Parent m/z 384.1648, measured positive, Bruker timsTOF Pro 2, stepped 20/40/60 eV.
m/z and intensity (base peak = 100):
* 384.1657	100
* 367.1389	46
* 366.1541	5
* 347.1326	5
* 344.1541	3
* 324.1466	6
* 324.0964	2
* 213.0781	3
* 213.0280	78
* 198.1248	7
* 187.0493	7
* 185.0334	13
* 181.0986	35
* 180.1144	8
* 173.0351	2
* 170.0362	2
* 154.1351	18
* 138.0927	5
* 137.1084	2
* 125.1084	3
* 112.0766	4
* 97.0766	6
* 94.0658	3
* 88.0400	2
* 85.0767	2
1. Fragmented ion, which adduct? [M+H]+
2. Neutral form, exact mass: 383.1569
3. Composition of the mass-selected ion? C17H21F3N5O2+
4. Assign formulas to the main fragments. 367.1389 C17H18F3N4O2+; 366.1541 C17H19F3N5O+; 324.1466 C17H18N5O2+; 213.0280 C9H4F3N2O+; 198.1248 C9H16N3O2+; 181.0986 C9H13N2O2+; 154.1351 C8H16N3+; 97.0766 C5H9N2+
5. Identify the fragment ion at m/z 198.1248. C9H16N3O2+
6. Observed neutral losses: H3N (ammonia) to 367.1389; H2O (water) to 366.1541
7. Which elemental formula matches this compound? C17H20F3N5O2
8. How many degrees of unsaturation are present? 9
9. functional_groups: amide, primary amine, pyridine, piperidine, imidazole, trifluoromethyl
10. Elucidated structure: NCCNC(=O)C1CCCN(C(=O)c2c(C(F)(F)F)nc3ccccn23)C1
